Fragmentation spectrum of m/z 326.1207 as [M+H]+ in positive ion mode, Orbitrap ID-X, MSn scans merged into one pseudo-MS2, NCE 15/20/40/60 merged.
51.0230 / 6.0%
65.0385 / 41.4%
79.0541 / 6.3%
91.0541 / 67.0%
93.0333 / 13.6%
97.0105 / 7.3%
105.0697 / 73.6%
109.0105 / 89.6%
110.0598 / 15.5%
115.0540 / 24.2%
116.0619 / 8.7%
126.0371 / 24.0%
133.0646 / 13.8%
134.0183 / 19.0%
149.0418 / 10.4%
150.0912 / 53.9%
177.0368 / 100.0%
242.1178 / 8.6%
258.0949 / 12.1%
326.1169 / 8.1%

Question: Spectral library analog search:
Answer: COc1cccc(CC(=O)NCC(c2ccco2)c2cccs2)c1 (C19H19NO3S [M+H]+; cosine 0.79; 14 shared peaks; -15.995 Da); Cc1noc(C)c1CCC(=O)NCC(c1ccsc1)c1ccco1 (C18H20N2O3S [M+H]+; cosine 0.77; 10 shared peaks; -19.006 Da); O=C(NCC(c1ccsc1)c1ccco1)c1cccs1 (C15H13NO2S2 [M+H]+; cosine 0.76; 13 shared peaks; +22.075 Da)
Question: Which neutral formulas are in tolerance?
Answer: C19H19NO2S (-0.7 ppm), C10H21FN5O2PS (-1.0 ppm), C7H19F3N5O4P (+2.3 ppm); 24 CHNOPSFCl formulas within 5 ppm
Question: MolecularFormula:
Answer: C19H19NO2S
Question: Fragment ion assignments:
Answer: 177.0368 C10H9OS+, 150.0912 C9H12NO+, 126.0371 C6H8NS+, 115.0540 C9H7+, 109.0105 C6H5S+, 105.0697 C8H9+, 91.0541 C7H7+, 65.0385 C5H5+
Question: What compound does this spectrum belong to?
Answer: N-[2-(furan-2-yl)-2-(thiophen-2-yl)ethyl]-3-phenylpropanamide
Question: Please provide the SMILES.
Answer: c1cccc(CCC(=O)NCC(c2ccco2)c2cccs2)c1
